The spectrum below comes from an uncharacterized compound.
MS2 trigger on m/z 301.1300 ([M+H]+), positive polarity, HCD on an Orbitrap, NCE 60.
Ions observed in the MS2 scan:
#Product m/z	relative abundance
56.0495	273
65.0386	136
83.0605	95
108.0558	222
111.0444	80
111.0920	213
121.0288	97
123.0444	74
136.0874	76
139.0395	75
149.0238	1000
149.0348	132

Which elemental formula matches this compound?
C15H16N4O3
Annotated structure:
CCn1cc(C=NNC(=O)c2ccc3c(c2)OCO3)c(C)n1
